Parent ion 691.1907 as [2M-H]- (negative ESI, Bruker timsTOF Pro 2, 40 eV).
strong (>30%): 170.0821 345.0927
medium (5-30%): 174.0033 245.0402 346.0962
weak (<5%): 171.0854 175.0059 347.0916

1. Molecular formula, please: C14H19FN2O5S
2. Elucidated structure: CC(NC(=O)CCNS(=O)(=O)c1ccc(F)cc1)C(C)C(=O)O
